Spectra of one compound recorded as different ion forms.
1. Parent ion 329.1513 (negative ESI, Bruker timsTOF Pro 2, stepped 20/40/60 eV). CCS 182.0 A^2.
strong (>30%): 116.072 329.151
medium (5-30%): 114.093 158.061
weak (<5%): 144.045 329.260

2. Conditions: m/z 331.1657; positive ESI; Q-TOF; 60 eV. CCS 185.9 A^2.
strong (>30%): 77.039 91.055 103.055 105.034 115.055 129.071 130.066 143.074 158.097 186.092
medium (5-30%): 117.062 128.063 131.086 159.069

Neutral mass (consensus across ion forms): 330.1586 from 329.1513 as [M-H]-; 330.1584 from 331.1657 as [M+H]+
What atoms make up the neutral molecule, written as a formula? C18H22N2O4. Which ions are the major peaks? from the [M-H]- precursor, 158.061 C10H8NO-; 116.072 C5H10NO2-; 114.093 C6H12NO-. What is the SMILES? CC(C)C(NC(=O)CCCc1ncc(-c2ccccc2)o1)C(=O)O.
